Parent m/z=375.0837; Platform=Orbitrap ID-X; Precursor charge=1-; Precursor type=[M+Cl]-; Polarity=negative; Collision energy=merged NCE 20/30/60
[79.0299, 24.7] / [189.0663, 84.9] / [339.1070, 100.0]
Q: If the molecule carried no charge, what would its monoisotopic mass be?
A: 340.1147
Q: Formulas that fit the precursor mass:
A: C15H15F3N4O2 (-1.2 ppm), C16H19F2N2O2P (-2.7 ppm), C10H18F6N4S (-3.9 ppm); 39 CHNOPSFCl formulas within 5 ppm
Q: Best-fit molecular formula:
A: C15H15F3N4O2
Q: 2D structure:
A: CCC(=O)Nc1ccc(NC(=O)c2cc(C(F)(F)F)nn2C)cc1
